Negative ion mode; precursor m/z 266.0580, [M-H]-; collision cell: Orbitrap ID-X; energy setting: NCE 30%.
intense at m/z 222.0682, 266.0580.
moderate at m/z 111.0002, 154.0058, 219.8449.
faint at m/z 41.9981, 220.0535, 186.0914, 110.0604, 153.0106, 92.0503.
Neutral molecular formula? C13H14ClNO3. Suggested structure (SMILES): O=C(O)C1CCN(C(=O)c2ccc(Cl)cc2)CC1.
